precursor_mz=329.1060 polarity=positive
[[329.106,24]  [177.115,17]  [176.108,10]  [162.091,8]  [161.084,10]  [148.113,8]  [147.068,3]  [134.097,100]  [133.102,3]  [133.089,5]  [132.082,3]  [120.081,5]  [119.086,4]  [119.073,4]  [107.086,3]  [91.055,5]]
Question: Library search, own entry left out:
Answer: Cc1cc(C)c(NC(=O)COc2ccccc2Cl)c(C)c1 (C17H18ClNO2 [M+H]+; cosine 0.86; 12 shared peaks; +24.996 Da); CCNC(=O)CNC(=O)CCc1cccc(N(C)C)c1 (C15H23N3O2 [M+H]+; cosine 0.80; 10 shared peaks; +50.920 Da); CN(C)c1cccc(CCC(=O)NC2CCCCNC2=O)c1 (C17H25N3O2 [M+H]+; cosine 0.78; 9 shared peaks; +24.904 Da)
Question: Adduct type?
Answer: [M+H]+
Question: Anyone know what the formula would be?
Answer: C18H17ClN2O2
Question: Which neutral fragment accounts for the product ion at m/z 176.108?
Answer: C7H4ClNO
Question: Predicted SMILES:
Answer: Cc1cc(C)c(NC(=O)COc2ccc(C#N)cc2Cl)c(C)c1
Question: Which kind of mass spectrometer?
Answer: Bruker timsTOF Pro 2
Question: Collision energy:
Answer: stepped 20/40/60 eV
Question: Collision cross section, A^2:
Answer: 181.3
